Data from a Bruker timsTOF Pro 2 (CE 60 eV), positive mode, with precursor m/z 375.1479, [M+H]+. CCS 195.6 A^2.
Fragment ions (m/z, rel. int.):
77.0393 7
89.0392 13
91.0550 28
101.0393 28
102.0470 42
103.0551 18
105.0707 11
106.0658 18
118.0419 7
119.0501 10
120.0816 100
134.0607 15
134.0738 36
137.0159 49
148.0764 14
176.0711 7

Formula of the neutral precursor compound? C20H23ClN2O3. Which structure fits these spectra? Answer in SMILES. COCC(c1ccc(Cl)cc1)N(C)C(=O)c1ccc(CNC(C)=O)cc1.
